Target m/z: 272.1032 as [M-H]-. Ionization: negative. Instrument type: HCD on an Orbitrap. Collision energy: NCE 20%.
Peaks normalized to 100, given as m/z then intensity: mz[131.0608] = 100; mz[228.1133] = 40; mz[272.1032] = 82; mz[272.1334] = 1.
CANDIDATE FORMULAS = C9H15F4N3O2 (+1.6 ppm), C12H17F2N3S (-2.4 ppm), C14H15N3O3 (-3.2 ppm), C6H17ClFN7O2 (-4.2 ppm); 11 CHNOPSFCl formulas within 5 ppm
FORMULA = C14H15N3O3
RDBE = 9
SMILES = Cn1nc(C(=O)N2CCC(C(=O)O)C2)c2ccccc21
